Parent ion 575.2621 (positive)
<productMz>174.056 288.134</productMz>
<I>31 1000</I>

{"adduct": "[2M+H]+", "formula": "C15H17N3O3", "fragments": "288.134 C15H18N3O3+; 174.056 C10H8NO2+", "groups": "amide, lactam, benzene ring, pyrrolidine", "smiles": "NC(=O)C1CCN(C(=O)c2ccc3c(c2)CCC(=O)N3)C1", "instrument": "Bruker timsTOF Pro 2", "collision_energy": "20 eV", "ccs": "223.8"}
